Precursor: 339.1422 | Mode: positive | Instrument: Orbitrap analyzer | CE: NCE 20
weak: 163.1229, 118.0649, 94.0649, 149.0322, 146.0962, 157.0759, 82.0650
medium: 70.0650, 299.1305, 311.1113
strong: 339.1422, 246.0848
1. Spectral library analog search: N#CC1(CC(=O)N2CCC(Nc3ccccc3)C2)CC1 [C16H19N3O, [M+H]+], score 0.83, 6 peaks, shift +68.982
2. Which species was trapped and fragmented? [M+H]+
3. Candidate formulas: C10H19FN6O6 (-0.3 ppm), C15H28Cl2N2S (-0.3 ppm), C16H17F3N4O (-1.5 ppm), C11H15FN10O2 (-4.2 ppm); 30 CHNOPSFCl formulas within 5 ppm
4. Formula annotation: C16H17F3N4O
5. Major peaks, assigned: 311.1113 C14H14F3N4O+, 299.1305 C16H16FN4O+, 246.0848 C10H11F3N3O+, 163.1229 C10H15N2+, 118.0649 C8H8N+, 94.0649 C6H8N+, 70.0650 C4H8N+
6. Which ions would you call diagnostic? 70.0650 = pyrrolinium (proline/pyrrolidine immonium)
7. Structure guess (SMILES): C1(Nc2ccccc2)CCN(C(=O)Cn2ccc(C(F)(F)F)n2)C1
